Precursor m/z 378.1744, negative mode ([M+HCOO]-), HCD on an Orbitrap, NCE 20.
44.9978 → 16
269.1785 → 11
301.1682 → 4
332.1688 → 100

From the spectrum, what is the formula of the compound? C19H27NO2S. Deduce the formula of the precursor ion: C20H28NO4S-. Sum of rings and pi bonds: 7. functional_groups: amide; benzene ring. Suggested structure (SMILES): C[S+]([O-])Cc1cccc(NC(=O)C2CCC3CCCCC3C2)c1.
